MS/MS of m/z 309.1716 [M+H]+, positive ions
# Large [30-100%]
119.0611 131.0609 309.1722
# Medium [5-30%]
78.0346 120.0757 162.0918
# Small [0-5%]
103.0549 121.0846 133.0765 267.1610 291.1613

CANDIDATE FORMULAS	C18H20N4O (+2.0 ppm), C8H18F2N10O (+3.3 ppm), C11H17FN10 (+7.0 ppm); 25 CHNOPSFCl formulas within 10 ppm
FORMULA	C18H20N4O
FRAGMENTS	162.0918 C10H12NO+, 131.0609 C8H7N2+, 119.0611 C7H7N2+
SMILES	C(C)(NCc1cnc2ccccn12)c1cccc(NC(C)=O)c1
INSTRUMENT	Bruker timsTOF Pro 2
COLLISION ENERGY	stepped 20/40/60 eV
CCS	164.8
